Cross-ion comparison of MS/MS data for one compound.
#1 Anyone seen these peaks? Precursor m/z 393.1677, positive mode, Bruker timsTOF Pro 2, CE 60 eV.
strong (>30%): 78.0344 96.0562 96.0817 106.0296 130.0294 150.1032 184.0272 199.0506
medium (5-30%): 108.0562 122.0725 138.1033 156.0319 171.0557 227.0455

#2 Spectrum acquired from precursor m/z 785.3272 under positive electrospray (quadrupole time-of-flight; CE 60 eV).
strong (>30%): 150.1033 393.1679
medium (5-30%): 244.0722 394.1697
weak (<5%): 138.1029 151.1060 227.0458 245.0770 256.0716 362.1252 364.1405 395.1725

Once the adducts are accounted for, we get 392.1604 from 393.1677 as [M+H]+; 392.1600 from 785.3272 as [2M+H]+.
Q: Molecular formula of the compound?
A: C20H20N6O3
Q: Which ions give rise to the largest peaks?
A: from the [2M+H]+ precursor, 393.1679 C20H21N6O3+, 244.0722 C12H10N3O3+, 150.1033 C8H12N3+
Q: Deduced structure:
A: Cc1noc2nc(-c3ccco3)cc(C(=O)NCc3nnc4n3CCCCC4)c12
